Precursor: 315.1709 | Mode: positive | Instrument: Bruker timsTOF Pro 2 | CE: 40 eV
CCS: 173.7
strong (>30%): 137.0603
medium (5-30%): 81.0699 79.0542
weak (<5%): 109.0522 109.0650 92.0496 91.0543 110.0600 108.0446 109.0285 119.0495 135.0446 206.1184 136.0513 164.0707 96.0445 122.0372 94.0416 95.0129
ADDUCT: [M+H]+
FORMULA: C18H22N2O3
SMILES: CC(C)c1occc1C(=O)N1CCC(OCc2ccncc2)C1
